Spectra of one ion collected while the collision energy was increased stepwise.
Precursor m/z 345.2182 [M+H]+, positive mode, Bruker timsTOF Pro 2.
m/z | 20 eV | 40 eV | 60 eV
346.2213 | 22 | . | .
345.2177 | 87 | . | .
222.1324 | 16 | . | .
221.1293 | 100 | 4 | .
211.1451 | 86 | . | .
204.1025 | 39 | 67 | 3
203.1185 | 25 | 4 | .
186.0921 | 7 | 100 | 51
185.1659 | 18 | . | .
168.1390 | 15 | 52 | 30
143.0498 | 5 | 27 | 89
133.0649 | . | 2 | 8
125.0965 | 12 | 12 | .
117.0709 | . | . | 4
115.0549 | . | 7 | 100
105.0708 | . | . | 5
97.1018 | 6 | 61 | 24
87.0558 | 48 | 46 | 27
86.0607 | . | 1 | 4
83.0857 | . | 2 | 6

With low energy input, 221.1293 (C12H17N2O2+) is the prominent product ion; with high energy input, 115.0549 (C9H7+) is.
Fragments: 221.1293 C12H17N2O2+, 211.1451 C11H19N2O2+, 204.1025 C12H14NO2+, 203.1185 C12H15N2O+, 186.0921 C12H12NO+, 185.1659 C10H21N2O+, 168.1390 C10H18NO+, 143.0498 C10H7O+
Formula: C20H28N2O3
Smiles: O=C(CC1CCCCC1)NCCNC(=O)C1(O)Cc2ccccc2C1
